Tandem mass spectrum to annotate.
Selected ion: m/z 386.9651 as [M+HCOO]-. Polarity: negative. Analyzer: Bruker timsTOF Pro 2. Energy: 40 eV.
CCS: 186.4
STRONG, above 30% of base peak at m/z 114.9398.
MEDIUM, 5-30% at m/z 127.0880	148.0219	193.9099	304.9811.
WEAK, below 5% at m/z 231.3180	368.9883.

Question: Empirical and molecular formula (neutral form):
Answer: C10H12Cl2N2O3S2
Question: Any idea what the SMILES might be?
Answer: CNC(=O)C1CCN(S(=O)(=O)c2cc(Cl)sc2Cl)C1
